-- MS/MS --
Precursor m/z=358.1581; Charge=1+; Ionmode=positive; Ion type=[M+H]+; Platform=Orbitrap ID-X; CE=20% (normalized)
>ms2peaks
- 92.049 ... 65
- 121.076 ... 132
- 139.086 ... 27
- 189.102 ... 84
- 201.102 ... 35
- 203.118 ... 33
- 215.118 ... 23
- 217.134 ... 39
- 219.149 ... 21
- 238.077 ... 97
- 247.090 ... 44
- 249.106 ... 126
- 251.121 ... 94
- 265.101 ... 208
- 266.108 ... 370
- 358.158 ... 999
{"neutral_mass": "357.1511", "precursor_ion": "C19H24N3O2S+", "fragments": "266.108 C13H18N2O2S+; 265.101 C13H17N2O2S+; 121.076 C7H9N2+", "formula": "C19H23N3O2S", "rdbe": "10", "groups": "aniline nitrogen, benzene ring, pyridine, morpholine", "smiles": "O=S1(=Nc2ccccc2)CCC2(CC1)CN(c1ccccn1)CCO2"}
